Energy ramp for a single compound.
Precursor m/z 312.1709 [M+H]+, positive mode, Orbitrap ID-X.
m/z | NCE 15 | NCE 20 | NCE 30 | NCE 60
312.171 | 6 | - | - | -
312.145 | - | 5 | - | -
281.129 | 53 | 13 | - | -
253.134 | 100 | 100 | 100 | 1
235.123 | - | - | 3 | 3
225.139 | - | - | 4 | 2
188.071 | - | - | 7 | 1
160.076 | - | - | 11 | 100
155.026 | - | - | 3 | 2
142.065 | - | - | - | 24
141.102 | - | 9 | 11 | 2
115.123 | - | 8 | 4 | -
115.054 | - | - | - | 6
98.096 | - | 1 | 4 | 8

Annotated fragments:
281.129 C17H17N2O2+; 253.134 C16H17N2O+; 142.065 C10H8N+; 141.102 C7H13N2O+
Formula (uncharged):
C18H21N3O2
2D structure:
c1ccc2c(C)cc(C(=O)NC3(C(=O)NC)CCCC3)nc2c1
